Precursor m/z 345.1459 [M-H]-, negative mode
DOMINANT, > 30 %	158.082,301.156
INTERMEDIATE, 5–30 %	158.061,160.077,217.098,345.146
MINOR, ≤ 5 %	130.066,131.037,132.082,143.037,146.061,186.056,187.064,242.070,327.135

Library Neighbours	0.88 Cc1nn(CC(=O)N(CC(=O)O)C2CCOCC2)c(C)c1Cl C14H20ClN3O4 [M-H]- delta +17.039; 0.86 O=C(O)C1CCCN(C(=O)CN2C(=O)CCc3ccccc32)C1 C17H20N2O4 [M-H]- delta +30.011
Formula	C18H22N2O5
Fragments	301.156 C17H21N2O3-, 158.082 C7H12NO3-, 158.061 C10H8NO-
Smiles	CN1C(=O)CC(C(=O)N(CC(=O)O)C2CCOCC2)c2ccccc21
Instrument	Bruker timsTOF Pro 2
Collision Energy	20/40/60 eV combined
Ccs	264.6
